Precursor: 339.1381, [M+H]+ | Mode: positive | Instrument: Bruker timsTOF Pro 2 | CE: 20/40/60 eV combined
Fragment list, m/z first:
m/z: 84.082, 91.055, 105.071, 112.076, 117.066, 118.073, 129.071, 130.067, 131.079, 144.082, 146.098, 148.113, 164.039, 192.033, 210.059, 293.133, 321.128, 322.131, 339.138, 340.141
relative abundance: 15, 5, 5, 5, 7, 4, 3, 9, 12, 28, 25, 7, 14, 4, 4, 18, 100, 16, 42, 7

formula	C16H22N2O4S
smiles	CC1CN(S(=O)(=O)N2CCCC(C(=O)O)C2)Cc2ccccc21
